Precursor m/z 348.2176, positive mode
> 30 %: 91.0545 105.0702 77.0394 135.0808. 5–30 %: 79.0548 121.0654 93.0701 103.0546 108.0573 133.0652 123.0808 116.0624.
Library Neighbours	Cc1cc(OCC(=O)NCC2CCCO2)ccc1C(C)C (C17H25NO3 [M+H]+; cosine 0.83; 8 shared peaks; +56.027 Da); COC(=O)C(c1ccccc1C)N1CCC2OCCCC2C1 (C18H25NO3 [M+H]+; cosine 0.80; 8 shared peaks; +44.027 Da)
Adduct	[M+H]+
Neutral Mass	347.2097
Formula	C20H29NO4
Smiles	C1C(O)C2(CCOCC2)C1NC(=O)COc1cc(C)ccc1C(C)C
Name	N-[(1R,3R)-3-hydroxy-7-oxaspiro[3.5]nonan-1-yl]-2-[5-methyl-2-(propan-2-yl)phenoxy]acetamide
Instrument	Bruker timsTOF Pro 2
Collision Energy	60 eV
Ccs	186.3
